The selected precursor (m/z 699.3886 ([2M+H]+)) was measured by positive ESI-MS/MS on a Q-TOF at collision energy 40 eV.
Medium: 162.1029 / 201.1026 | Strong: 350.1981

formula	C20H23N5O
smiles	N#Cc1cccc(C2CN(Cc3nnc(C4CC4)n3C3CC3)CCO2)c1
name	3-{4-[(4,5-dicyclopropyl-4H-1,2,4-triazol-3-yl)methyl]morpholin-2-yl}benzonitrile
